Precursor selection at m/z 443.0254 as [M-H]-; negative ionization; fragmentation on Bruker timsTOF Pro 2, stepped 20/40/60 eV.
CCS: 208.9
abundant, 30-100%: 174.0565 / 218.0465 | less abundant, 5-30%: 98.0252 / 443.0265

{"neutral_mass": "444.0321", "precursor_ion": "C20H16BrN2O5-", "fragments": "218.0465 C11H8NO4-, 174.0565 C10H8NO2-, 98.0252 C4H4NO2-", "formula": "C20H17BrN2O5", "rdbe": "13", "groups": "ester, amide, imide, benzene ring, aryl bromide", "smiles": "Cc1cc(Br)ccc1NC(=O)COC(=O)c1ccc(N2C(=O)CCC2=O)cc1"}
